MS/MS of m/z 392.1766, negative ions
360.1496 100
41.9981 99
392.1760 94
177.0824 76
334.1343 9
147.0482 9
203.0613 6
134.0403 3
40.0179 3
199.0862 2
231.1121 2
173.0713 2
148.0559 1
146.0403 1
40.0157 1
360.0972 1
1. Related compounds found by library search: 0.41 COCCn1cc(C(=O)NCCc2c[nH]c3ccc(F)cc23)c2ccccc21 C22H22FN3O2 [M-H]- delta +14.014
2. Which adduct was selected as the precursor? [M-H]-
3. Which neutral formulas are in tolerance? C14H31F3N3O2PS (+3.1 ppm), C19H20FN9 (+3.3 ppm), C23H24FN3O2 (-3.5 ppm); 41 CHNOPSFCl formulas within 5 ppm
4. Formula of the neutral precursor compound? C23H24FN3O2
5. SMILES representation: COCCn1cc(CC(=O)NCCc2c[nH]c3ccc(F)cc23)c2ccccc21
6. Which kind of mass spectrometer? Orbitrap ID-X, MSn scans merged into one pseudo-MS2
7. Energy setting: merged NCE 20/30/40/60
